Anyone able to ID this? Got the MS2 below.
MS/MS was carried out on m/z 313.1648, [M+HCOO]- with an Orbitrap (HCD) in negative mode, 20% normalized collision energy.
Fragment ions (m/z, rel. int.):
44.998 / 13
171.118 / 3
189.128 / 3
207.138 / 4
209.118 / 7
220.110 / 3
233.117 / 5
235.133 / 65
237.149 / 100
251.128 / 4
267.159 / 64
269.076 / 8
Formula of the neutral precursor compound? C15H24O4
Rings/DBs: 4
Biosynthetic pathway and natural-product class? Terpenoids > Sesquiterpenoids > Drimane sesquiterpenoids
Structural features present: ketone, alcohol
Enter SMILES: CC1=CC(=O)C2C(C)(C)CC(O)CC2(C)C1(O)CO
Structure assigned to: Ustusol b
